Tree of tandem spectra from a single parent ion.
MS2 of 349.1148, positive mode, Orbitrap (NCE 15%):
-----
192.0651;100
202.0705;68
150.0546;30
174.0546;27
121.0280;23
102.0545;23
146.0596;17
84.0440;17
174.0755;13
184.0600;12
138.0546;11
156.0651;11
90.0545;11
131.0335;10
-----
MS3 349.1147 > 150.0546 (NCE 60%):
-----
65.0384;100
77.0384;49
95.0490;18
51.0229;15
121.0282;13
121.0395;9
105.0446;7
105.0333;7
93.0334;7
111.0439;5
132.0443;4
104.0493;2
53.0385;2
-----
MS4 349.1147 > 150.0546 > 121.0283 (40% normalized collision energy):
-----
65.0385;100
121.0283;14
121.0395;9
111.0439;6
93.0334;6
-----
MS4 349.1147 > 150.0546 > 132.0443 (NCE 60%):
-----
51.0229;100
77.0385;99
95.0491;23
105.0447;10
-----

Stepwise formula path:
C15H17N4O6+ -(C7H9N3O4)-> C8H8NO2+ -(CH3N)-> C7H5O2+
C15H17N4O6+ -(C7H9N3O4)-> C8H8NO2+ -(H2O)-> C8H6NO+
Q: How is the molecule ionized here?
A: [M+H]+
Q: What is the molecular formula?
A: C15H16N4O6
Q: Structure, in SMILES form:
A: O=C(O)CCC(NC(=O)CCn1nnc2ccccc2c1=O)C(=O)O
